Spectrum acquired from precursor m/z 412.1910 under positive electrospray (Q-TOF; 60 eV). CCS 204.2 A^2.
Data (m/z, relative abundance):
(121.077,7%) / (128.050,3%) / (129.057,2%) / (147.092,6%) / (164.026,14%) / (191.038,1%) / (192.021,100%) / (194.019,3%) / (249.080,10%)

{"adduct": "[M+H]+", "neutral_mass": "411.1826", "precursor_ion": "C22H27ClN5O+", "fragments": "249.080 C13H14ClN2O+, 192.021 C10H7ClNO+, 164.026 C9H7ClN+, 147.092 C9H11N2+, 121.077 C7H9N2+", "formula": "C22H26ClN5O", "rdbe": "12", "groups": "amide, tertiary amine, benzene ring, pyridine, indole, piperazine, aryl chloride", "smiles": "C(=O)(NC(C)CN1CCN(c2ccccn2)CC1)c1c(C)[nH]c2ccc(Cl)cc12"}
